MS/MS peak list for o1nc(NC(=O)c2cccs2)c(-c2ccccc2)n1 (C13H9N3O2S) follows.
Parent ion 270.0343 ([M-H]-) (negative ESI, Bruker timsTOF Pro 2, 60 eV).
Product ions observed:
strong (>30%): 82.9953
medium (5-30%): 94.9953 107.9911 150.9969
weak (<5%): 81.9748 93.9859
Collision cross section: 168.1
